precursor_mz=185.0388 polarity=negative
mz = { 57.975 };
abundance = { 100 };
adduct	[M-H]-
neutral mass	186.0463
formula	C7H10N2O2S
smiles	CC(C)(C)c1nnc(C(=O)O)s1
name	5-tert-Butyl-1,3,4-thiadiazole-2-carboxylic acid
instrument	Orbitrap ID-X
collision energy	merged NCE 20/60
